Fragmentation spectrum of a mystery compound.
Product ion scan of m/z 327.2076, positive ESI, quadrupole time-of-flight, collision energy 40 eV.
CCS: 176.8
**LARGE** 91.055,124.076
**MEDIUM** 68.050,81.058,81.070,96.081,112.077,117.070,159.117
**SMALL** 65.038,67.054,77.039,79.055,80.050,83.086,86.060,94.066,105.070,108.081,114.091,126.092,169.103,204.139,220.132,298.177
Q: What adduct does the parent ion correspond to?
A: [M+H]+
Q: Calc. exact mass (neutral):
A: 326.1994
Q: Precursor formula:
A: C20H27N2O2+
Q: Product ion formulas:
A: 159.117 C12H15+, 124.076 C7H10NO+, 91.055 C7H7+, 81.070 C6H9+, 68.050 C4H6N+
Q: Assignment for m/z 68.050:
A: C4H6N+
Q: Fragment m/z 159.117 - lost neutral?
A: C8H12N2O2
Q: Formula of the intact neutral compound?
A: C20H26N2O2
Q: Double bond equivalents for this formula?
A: 9
Q: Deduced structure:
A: c1cccc(C2CCCCC2C(=O)NCc2c(C)noc2CC)c1
